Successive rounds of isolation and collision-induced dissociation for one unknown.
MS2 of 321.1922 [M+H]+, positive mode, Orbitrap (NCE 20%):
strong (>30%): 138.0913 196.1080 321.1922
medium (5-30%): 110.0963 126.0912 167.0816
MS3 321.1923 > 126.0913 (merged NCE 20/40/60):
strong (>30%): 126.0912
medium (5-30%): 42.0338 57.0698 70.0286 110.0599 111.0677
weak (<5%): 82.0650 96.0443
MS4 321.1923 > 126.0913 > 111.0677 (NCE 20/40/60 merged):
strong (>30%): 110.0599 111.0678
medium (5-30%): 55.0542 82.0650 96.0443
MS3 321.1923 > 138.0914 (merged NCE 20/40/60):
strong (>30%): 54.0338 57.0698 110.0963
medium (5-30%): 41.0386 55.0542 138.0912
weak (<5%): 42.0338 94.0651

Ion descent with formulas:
C16H25N4O3+ -(C9H13N3O2)-> C7H12NO+ -(CH3)-> C6H9NO+
C16H25N4O3+ -(C8H13N3O2)-> C8H12NO+
formula	C16H24N4O3
smiles	CCN1C(=O)C2CN(Cc3nc(C(C)(C)C)co3)CCN2C1=O
